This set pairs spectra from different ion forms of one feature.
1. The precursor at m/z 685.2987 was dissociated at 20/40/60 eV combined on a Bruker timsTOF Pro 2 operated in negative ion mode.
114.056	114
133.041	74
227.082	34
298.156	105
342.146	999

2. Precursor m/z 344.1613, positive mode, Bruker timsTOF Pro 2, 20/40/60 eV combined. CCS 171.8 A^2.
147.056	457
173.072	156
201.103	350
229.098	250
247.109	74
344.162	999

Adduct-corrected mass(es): 343.1530 from 685.2987 as [2M-H]-, 343.1540 from 344.1613 as [M+H]+.
Q: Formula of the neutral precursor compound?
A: C18H21N3O4
Q: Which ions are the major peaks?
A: from the [M+H]+ precursor, 229.098 C13H13N2O2+, 201.103 C12H13N2O+, 173.072 C10H9N2O+, 147.056 C8H7N2O+
Q: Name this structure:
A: 1-[1-(1,3-benzoxazol-2-yl)piperidine-4-carbonyl]pyrrolidine-2-carboxylic acid
Q: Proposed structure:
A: O=C(O)C1CCCN1C(=O)C1CCN(c2nc3ccccc3o2)CC1
